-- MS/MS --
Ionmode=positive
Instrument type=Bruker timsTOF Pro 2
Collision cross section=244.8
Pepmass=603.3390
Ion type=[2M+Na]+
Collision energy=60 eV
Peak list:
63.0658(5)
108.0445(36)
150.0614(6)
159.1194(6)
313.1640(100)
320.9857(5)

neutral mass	290.1743
formula	C15H22N4O2
rdbe	7
smiles	Cn1cccc1C(=O)NC(C)(C)c1noc(C(C)(C)C)n1
